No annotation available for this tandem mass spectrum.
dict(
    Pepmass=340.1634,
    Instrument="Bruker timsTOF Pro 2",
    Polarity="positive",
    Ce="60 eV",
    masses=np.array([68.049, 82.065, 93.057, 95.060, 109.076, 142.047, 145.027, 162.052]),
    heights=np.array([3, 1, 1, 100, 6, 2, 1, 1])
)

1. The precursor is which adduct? [M+H]+
2. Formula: C17H20F3N3O
3. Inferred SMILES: c1ccc(C(F)(F)F)cc1N(C(=O)CCc1cnn(C)c1)C(C)C
4. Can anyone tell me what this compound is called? 3-(1-methyl-1H-pyrazol-4-yl)-N-(propan-2-yl)-N-[3-(trifluoromethyl)phenyl]propanamide
